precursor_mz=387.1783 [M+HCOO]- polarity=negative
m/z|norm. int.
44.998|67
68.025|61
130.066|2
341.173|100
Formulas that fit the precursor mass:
C17H22N6O2 (-1.0 ppm), C9H24ClFN10O (-1.8 ppm), C15H32FO3PS (+2.1 ppm), C12H25F3N6S (-3.7 ppm), C16H26F4O3 (-5.0 ppm); 23 CHNOPSFCl formulas within 5 ppm
Neutral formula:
C17H22N6O2
Functional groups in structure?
amide, aniline nitrogen, benzene ring, piperidine
Output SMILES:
NC(=O)C1CCCN(c2ccc(C(=O)NCCn3cncn3)cc2)C1
Instrument:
Orbitrap ID-X
Which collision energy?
merged NCE 15/20/60
